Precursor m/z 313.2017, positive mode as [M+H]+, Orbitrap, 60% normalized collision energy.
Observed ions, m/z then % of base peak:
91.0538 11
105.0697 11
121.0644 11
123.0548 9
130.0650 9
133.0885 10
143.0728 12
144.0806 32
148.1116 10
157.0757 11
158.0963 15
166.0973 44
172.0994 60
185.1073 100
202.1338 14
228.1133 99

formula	C18H24N4O
smiles	C1(NC(=O)NCCc2ccc(-c3ccnn3C)cc2)CCCC1
